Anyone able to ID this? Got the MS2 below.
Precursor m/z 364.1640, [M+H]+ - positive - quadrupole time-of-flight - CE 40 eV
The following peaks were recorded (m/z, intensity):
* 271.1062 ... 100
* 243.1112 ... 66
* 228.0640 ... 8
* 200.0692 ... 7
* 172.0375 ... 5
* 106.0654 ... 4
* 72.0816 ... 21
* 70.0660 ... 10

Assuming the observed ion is [M+H]+, M is 364.1640 - 1.0073 = 363.1567 Da.
Elemental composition C19H20F3N3O (+2.4 ppm, RDBE 10), picked from 67 formulas within 10 ppm.
The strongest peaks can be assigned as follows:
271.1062 C13H14F3N2O+, loss of C6H7N
243.1112 C12H14F3N2+, loss of C7H7NO
228.0640 C11H9F3NO+, loss of C8H12N2
200.0692 C10H9F3N+, loss of C9H12N2O
172.0375 C8H5F3N+, loss of C11H16N2O
106.0654 C7H8N+, loss of C12H13F3N2O
72.0816 C4H10N+, loss of C15H11F3N2O
70.0660 C4H8N+, loss of C15H13F3N2O; pyrrolinium (proline/pyrrolidine immonium)
Annotated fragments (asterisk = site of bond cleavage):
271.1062 *CN(C)C1CCN(c2ccc(C(F)(F)F)cc2)C1=O
228.0640 *C1CCN(c2ccc(C(F)(F)F)cc2)C1=O
172.0375 *CN(*)c1ccc(C(F)(F)F)cc1
106.0654 *CCc1ccccn1
The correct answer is 3-{methyl[2-(pyridin-2-yl)ethyl]amino}-1-[4-(trifluoromethyl)phenyl]pyrrolidin-2-one, C19H20F3N3O, SMILES CN(CCc1ccccn1)C1CCN(c2ccc(C(F)(F)F)cc2)C1=O.
